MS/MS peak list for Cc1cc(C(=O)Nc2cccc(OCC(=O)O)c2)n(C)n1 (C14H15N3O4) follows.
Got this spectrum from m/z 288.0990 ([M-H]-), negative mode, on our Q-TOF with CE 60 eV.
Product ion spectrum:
intense (above 30% of base peak) | 134.0253
moderate (5-30%) | 90.0353 / 91.0185 / 92.0143
faint (below 5%) | 162.0674 / 108.0448 / 65.9982 / 119.0499
Collision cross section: 176.4
